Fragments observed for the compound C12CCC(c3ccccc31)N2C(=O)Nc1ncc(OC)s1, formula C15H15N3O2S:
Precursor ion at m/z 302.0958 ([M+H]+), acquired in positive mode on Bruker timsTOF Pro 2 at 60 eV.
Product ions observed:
   Product m/z      Abundance
       86.9784              3
       88.0094             38
       89.0058              4
      113.9890             14
      116.0047             26
      127.0544             36
      128.0629            100
      129.0699             60
      131.0280              4
      141.9829              7
      157.0075              6
